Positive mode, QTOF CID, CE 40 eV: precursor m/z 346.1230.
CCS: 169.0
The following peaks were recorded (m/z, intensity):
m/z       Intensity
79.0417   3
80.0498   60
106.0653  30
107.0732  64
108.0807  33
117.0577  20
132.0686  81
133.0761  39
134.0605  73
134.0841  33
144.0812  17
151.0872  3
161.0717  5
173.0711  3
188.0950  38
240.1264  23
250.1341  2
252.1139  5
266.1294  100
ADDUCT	[M+H]+
PRECURSOR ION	C17H20N3O3S+
FRAGMENTS	266.1294 C16H16N3O+, 134.0605 C8H8NO+, 132.0686 C8H8N2+, 107.0732 C7H9N+, 80.0498 C5H6N+
FORMULA	C17H19N3O3S
RDBE	10
SMILES	c1ccncc1C(C)C(=O)Nc1cccc2c1CCN2S(C)(=O)=O
